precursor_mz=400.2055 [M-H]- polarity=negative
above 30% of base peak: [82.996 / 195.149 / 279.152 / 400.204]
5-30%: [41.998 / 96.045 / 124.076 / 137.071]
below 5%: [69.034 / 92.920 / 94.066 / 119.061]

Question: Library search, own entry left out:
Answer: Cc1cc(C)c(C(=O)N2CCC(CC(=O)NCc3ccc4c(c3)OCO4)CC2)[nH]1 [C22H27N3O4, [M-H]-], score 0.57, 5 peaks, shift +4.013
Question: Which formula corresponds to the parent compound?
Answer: C22H31N3O2S
Question: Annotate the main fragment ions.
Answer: 279.152 C15H23N2OS-, 195.149 C11H19N2O-, 137.071 C7H9N2O-, 124.076 C7H10NO-, 96.045 C5H6NO-, 94.066 C6H8N-, 82.996 C4H3S-, 41.998 CNO-
Question: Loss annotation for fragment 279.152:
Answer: C7H7NO
Question: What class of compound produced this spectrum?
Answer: Piperidines / N-acylpiperidines
Question: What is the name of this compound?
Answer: 2-[1-(3,5-DIMETHYL-1H-PYRROLE-2-CARBONYL)PIPERIDIN-4-YL]-N-[2-METHYL-1-(THIOPHEN-2-YL)PROPYL]ACETAMIDE
Question: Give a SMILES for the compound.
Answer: c1ccsc1C(NC(=O)CC1CCN(C(=O)c2[nH]c(C)cc2C)CC1)C(C)C
Question: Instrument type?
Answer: Orbitrap ID-X, MSn scans merged into one pseudo-MS2
Question: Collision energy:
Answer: merged NCE 20/40/45/60
